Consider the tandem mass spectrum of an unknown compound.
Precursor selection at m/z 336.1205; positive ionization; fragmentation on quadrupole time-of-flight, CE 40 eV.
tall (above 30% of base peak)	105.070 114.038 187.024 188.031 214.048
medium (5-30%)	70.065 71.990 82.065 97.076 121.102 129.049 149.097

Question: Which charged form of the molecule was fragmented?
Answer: [M+H]+
Question: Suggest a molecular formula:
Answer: C16H21N3OS2
Question: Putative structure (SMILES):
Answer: Cc1ccc(C)c(OCCSc2nnc(N3CCCC3)s2)c1
